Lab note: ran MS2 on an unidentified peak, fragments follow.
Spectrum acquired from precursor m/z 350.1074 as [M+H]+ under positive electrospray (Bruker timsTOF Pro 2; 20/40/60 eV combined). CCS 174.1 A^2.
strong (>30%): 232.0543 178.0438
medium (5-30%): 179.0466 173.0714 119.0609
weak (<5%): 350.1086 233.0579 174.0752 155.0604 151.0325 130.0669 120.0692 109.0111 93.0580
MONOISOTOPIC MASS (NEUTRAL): 349.0997
Precursor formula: C18H16N5OS+
Product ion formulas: 232.0543 C11H10N3OS+, 178.0438 C8H8N3S+, 173.0714 C10H9N2O+
Name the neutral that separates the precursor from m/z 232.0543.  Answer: C7H6N2
Which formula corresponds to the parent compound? C18H15N5OS
Tentative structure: N#Cc1ccccc1NC(=O)CCSc1nncn1-c1ccccc1
